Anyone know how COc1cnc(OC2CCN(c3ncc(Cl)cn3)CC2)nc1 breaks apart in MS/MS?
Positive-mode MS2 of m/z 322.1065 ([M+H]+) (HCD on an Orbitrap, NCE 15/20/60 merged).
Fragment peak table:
55.0541   54
67.0541   27
127.0499   27
130.0165   24
131.0006   34
140.0010   23
142.0165   434
168.0323   331
194.0479   39
196.0634   999
